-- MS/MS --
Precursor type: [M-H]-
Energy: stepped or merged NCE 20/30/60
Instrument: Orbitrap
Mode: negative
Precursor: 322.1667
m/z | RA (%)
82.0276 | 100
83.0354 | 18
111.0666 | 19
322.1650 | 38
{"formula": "C18H21N5O", "smiles": "CCOc1ccc(CNc2ccc(CNc3ncn[nH]3)cc2)cc1"}
